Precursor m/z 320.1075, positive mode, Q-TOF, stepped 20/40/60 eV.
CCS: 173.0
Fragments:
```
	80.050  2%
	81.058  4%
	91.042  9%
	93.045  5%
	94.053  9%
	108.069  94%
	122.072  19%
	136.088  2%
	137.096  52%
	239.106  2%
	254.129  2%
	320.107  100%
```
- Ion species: [M+H]+
- From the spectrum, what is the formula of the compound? C15H17N3O3S
- Give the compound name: N-[6-(dimethylamino)pyridin-2-yl]-2,3-dihydro-1-benzofuran-5-sulfonamide
- Resolved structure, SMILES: CN(C)c1cccc(NS(=O)(=O)c2ccc3c(c2)CCO3)n1
